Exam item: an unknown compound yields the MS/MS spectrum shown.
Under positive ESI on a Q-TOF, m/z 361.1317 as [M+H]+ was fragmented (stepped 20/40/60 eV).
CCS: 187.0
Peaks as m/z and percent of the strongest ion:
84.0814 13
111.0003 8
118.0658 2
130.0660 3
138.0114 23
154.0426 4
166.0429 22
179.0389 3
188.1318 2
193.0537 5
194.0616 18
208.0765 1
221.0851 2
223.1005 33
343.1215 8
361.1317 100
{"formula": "C19H21ClN2O3", "smiles": "c1(N2CCN(CCOc3ccccc3C(=O)O)CC2)ccc(Cl)cc1"}
